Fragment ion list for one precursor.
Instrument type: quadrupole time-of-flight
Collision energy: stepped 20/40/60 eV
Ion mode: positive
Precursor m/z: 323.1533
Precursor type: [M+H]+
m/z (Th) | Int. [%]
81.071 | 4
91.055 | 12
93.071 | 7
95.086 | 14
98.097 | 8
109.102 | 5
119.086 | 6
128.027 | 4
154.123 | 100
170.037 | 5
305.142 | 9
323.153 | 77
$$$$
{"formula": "C17H23ClN2O2", "smiles": "O=C(CCN1CCCCC1C1(O)CC1)Nc1ccccc1Cl"}
